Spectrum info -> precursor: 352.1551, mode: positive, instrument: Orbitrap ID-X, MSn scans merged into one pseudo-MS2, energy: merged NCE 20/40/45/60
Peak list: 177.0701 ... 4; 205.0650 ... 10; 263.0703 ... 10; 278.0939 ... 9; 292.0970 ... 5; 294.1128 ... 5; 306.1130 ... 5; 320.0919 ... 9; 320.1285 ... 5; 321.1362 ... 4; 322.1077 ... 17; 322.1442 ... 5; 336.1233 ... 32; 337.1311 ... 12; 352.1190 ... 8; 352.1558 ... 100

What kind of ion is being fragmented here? [M+H-H2O]+
Possible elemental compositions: C16H26F3NO3S (-0.4 ppm), C17H19F4N5 (+2.0 ppm), C21H23NO5 (+2.1 ppm), C13H27N3O7S (+3.8 ppm), C19H20FN5O2 (-4.6 ppm); 31 CHNOPSFCl formulas within 5 ppm
Formula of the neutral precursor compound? C21H23NO5
Note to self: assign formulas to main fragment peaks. 337.1311 C20H19NO4+; 336.1233 C20H18NO4+; 322.1077 C19H16NO4+; 278.0939 C18H14O3+; 263.0703 C17H11O3+
Class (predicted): Benzazepines
Which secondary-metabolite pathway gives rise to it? Alkaloids > Tyrosine alkaloids > Isoquinoline alkaloids
Record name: Fumaritridine
Deduced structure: COc1cc2c(cc1O)C1(OC)Cc3ccc4c(c3C1N(C)CC2)OCO4
